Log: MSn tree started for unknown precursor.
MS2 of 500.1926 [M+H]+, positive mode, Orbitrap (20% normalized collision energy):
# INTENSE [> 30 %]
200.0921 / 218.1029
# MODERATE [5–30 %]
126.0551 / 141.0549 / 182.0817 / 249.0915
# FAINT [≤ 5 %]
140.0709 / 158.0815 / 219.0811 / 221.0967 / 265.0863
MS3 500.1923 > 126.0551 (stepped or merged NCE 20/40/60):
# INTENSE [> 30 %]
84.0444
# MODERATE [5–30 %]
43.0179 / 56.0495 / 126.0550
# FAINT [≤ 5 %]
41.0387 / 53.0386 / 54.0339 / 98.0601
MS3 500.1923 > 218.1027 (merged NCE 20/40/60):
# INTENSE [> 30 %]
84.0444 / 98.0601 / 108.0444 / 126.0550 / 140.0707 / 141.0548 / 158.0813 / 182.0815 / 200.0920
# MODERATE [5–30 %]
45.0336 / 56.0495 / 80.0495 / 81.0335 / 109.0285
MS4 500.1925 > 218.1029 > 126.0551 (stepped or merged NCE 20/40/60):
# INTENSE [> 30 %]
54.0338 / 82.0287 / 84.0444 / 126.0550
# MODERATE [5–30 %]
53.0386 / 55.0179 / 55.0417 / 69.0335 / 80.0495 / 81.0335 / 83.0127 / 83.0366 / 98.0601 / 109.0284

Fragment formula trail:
C26H30NO9+ -(C20H22O7)-> C6H8NO2+
C26H30NO9+ -(C17H14O4)-> C9H16NO5+ -(C3H8O3)-> C6H8NO2+
Formula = C26H29NO9
Class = Carbohydrates and carbohydrate conjugates
Smiles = C(C)(=O)NC1C(OC2OC(=O)C(C(O)c3ccccc3)=C2c2ccccc2)OC(COC)C(O)C1O
